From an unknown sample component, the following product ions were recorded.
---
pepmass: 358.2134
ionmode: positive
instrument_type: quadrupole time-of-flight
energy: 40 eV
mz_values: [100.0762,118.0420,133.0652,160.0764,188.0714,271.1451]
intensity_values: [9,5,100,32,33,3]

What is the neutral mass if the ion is [M+H]+? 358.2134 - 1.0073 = 357.2061 Da.
41 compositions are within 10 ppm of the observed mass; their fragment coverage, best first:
C20H27N3O3 +2.5 ppm, 100%
C14H28N7O2P +5.4 ppm, 82%
C13H24FN9O2 +6.8 ppm, 82%
C25H27NO -8.8 ppm, 80%
The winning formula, C20H27N3O3, shows a +2.5 ppm deviation and RDBE 9.
With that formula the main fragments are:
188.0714 C11H10NO2+, loss of C9H18N2O
160.0764 C10H10NO+, loss of C10H18N2O2
100.0762 C5H10NO+, loss of C15H18N2O2; methylene-morpholinium
Match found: C20H27N3O3 / COc1ccc(-c2nc(CN3CCC(CN4CCOCC4)C3)co2)cc1
